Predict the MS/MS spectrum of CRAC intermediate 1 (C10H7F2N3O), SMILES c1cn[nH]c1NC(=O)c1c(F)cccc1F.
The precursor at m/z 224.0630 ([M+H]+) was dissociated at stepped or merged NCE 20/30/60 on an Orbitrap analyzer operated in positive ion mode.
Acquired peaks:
- S [over 30%]: 206.0528, 224.0635, 141.0145
- M [5 to 30%]: 110.0347
- W [up to 5%]: 82.0397, 85.0394
